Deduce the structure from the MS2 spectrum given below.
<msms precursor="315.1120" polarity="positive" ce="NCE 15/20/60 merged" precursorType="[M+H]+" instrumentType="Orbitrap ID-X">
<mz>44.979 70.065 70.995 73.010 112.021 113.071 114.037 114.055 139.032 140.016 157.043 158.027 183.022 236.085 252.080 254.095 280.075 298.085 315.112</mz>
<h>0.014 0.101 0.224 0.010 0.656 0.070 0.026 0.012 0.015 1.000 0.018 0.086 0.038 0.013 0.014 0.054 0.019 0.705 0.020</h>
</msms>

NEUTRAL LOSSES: H3N (ammonia) to 298.085
FORMULA: C12H18N4O4S
SMILES: NC(=O)NCCCC(NC(=O)c1sc(C)nc1C)C(=O)O
